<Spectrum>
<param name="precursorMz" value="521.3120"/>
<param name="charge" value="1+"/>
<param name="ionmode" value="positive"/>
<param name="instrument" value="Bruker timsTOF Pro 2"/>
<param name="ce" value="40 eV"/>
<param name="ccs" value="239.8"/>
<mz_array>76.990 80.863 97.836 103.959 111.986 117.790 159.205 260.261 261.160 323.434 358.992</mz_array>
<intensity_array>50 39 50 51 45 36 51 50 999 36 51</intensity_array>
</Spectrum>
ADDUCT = [2M+H]+
NEUTRAL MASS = 260.1525
FORMULA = C15H20N2O2
